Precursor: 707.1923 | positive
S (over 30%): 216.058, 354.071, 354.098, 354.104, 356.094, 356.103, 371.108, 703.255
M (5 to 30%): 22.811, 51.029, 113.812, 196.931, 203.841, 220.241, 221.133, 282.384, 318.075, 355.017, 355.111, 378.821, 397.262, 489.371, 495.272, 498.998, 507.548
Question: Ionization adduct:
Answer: [2M+H]+
Question: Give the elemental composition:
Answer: C16H17ClFN3O3
Question: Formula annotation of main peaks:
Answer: 216.058 C10H12ClFNO+
Question: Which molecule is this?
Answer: 2-(3-chloro-4-fluorophenyl)-N-[(3-methyl-1,2-oxazol-5-yl)methyl]morpholine-4-carboxamide
Question: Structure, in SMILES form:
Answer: Cc1cc(CNC(=O)N2CCOC(c3ccc(F)c(Cl)c3)C2)on1
Question: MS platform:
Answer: Bruker timsTOF Pro 2
Question: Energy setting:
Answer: 20/40/60 eV combined
Question: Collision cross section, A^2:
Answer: 241.5
